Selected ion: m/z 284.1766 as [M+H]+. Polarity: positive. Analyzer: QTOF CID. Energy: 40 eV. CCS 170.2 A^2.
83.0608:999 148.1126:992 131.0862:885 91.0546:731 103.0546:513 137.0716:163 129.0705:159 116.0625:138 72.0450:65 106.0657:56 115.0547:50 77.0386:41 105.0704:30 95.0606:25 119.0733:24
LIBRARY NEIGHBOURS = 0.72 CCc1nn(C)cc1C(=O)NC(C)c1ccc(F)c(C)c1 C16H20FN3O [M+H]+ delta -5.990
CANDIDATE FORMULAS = C17H21N3O (+3.0 ppm), C7H22FN9S (-3.4 ppm), C13H27ClFNO2 (-7.5 ppm); 14 CHNOPSFCl formulas within 10 ppm
FORMULA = C17H21N3O
FRAGMENTS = 148.1126 C10H14N+, 131.0862 C10H11+, 103.0546 C8H7+, 91.0546 C7H7+, 83.0608 C4H7N2+
SMILES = Cc1cnn(CCC(=O)NCC2(c3ccccc3)CC2)c1
